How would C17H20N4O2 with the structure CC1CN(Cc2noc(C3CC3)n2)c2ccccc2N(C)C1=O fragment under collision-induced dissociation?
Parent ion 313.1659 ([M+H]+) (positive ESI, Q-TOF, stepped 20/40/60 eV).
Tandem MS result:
>30%	133.0768, 172.0879, 189.1143, 257.1406, 313.1660
5-30%	125.0718, 132.0690, 145.0769, 227.1300, 239.1300, 245.1403, 295.1563
Ion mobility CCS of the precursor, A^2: 173.9
